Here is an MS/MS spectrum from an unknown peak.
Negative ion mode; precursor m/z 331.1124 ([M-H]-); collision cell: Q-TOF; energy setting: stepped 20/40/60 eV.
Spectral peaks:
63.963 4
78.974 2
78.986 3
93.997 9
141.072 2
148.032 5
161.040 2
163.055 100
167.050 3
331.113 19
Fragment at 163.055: C5H11N2O2S-
What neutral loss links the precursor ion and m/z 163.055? C12H8O
What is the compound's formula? C17H20N2O3S
Molecular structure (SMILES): c1ccc2c(CC(=O)N3CCC(NS(C)(=O)=O)C3)cccc2c1
